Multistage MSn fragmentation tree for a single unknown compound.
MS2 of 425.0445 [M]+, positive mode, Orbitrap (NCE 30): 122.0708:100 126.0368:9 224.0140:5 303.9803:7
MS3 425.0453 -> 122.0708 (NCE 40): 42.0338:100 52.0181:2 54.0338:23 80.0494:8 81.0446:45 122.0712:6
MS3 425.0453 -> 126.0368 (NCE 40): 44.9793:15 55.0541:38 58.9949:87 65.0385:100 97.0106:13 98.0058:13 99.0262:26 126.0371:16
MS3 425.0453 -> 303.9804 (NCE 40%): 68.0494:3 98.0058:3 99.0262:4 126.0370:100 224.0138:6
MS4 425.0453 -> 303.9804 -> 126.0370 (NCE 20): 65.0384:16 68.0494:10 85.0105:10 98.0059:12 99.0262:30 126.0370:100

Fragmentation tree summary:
C12H19N4O7P2S+ -(C6H11NO7P2S)-> C6H8N3+
C12H19N4O7P2S+ -(C6H11N3O7P2)-> C6H8NS+
C12H19N4O7P2S+ -(C6H7N3)-> C6H12NO7P2S+ -(H4O7P2)-> C6H8NS+
- State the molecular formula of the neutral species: C12H19N4O7P2S+
- Which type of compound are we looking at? Organoheterocyclic compounds > Diazines > Pyrimidines and pyrimidine derivatives
- Natural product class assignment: Alkaloids; Nicotinic acid alkaloids; Pyridine alkaloids
- Give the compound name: thiamine diphosphate
- Candidate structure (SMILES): Cc1ncc(C[n+]2csc(CCOP(=O)(O)OP(=O)(O)O)c2C)c(N)n1
- What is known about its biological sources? Escherichia coli, Homo sapiens
